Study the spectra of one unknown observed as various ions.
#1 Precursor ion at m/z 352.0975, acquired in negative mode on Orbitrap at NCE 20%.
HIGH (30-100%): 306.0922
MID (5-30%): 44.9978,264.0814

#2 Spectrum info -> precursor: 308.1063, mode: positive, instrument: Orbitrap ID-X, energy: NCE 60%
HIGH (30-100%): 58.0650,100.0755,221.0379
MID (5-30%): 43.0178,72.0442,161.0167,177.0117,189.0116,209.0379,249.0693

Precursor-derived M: 307.0993 from 352.0975 as [M+HCOO]-; 307.0990 from 308.1063 as [M+H]+.
Q: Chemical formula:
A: C14H17N3O3S
Q: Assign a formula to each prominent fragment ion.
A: from the [M+HCOO]- precursor, 306.0922 C14H16N3O3S-; 264.0814 C12H14N3O2S-; 44.9978 CHO2-
Q: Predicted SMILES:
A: COC(=O)c1cnc(NCCCNC(C)=O)c2ccsc12
